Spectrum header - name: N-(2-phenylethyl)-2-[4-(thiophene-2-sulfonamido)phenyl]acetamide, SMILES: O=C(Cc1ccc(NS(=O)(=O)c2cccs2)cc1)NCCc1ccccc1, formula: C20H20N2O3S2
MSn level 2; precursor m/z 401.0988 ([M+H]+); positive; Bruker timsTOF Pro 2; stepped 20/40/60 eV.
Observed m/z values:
{"mz_array": [105.070, 401.100, 122.097, 106.067, 252.015, 146.957, 79.054, 77.039, 103.055, 98.990],
 "intensity_array": [100, 58, 40, 33, 24, 23, 10, 10, 8, 6],
 "label": ["C8H9+", "C20H21N2O3S2+", "C8H12N+", "", "C11H10NO2S2+", "C4H3O2S2+", "C6H7+", "C6H5+", "C8H7+", ""]}
CCS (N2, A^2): 196.1
